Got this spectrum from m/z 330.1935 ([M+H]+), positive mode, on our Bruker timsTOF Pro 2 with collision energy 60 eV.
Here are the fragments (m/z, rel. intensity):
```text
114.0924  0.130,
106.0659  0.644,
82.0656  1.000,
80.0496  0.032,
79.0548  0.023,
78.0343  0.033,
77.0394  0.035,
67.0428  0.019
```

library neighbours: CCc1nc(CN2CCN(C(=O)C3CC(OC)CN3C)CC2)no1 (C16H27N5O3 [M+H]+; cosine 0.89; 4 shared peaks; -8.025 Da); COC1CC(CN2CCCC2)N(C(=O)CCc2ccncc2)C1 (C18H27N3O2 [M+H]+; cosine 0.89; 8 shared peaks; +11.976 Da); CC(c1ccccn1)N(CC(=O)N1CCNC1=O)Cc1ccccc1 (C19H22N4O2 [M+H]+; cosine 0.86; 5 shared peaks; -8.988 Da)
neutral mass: 329.1852
formula: C17H23N5O2
rdbe: 9
smiles: COC1CC(C(=O)Nc2ccn(CCc3ccncc3)n2)N(C)C1
name: (2S,4S)-4-methoxy-1-methyl-N-{1-[2-(pyridin-4-yl)ethyl]-1H-pyrazol-3-yl}pyrrolidine-2-carboxamide
